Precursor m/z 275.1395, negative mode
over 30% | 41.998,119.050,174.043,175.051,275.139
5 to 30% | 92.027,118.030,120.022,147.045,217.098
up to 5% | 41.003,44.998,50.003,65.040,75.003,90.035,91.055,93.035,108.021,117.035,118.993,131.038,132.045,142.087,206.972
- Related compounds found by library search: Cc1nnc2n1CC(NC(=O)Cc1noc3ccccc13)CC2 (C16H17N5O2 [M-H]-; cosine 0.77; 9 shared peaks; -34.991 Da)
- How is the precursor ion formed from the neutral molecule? [M-H]-
- What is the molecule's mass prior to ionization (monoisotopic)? 276.1474
- Candidate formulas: C10H21ClN6O (+0.9 ppm), C15H20N2O3 (-2.2 ppm), C8H17FN8O2 (+3.4 ppm), C15H23ClF2 (+4.1 ppm); 8 CHNOPSFCl formulas within 5 ppm
- Molecular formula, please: C15H20N2O3
- Fragment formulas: 217.098 C12H13N2O2-; 175.051 C9H7N2O2-; 174.043 C9H6N2O2-; 118.030 C7H4NO-; 41.998 CNO-
- Give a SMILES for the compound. CC(C)(O)C(C)(C)NC(=O)Cc1noc2ccccc12
- Instrument: Orbitrap ID-X, MSn scans merged into one pseudo-MS2
- Which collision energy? NCE 20/40/45/60 merged
